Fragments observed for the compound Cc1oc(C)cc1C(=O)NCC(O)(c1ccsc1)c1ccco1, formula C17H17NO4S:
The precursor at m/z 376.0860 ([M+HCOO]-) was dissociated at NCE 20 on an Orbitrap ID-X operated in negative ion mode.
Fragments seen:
-----
- (44.9977 100)
- (179.0166 2) C9H7O2S-
- (246.0762 13) C13H12NO4-
- (262.0533 51) C13H12NO3S-
- (330.0797 27) C17H16NO4S-
-----
